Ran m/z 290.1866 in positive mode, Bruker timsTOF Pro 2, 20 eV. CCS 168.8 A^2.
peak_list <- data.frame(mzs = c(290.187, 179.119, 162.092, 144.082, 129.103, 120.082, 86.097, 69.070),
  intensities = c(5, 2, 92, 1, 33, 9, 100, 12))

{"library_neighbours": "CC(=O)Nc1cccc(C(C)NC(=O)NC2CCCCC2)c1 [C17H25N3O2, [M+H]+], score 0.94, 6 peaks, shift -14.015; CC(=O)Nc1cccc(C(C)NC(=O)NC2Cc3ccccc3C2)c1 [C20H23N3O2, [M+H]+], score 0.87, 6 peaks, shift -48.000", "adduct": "[M+H]+", "formula": "C16H23N3O2", "fragments": "162.092 C10H12NO+; 129.103 C6H13N2O+; 86.097 C5H12N+", "smiles": "CC(=O)Nc1cccc(C(C)NC(=O)NCC2CCC2)c1"}
